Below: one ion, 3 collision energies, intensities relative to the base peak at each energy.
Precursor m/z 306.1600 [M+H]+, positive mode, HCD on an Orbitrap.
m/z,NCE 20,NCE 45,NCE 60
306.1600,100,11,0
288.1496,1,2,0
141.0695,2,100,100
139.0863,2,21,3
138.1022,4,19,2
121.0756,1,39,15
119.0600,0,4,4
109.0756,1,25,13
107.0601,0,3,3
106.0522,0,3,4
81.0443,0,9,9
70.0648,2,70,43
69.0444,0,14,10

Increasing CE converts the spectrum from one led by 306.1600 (C19H20N3O+) to one led by 141.0695 (C11H9+).
fragments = 141.0695 C11H9+, 138.1022 C7H12N3+, 121.0756 C7H9N2+, 109.0756 C6H9N2+, 70.0648 C4H8N+, 69.0444 C3H5N2+
formula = C19H19N3O
smiles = O=C(Cc1cccc2ccccc12)N1CC(Cn2ccnc2)C1
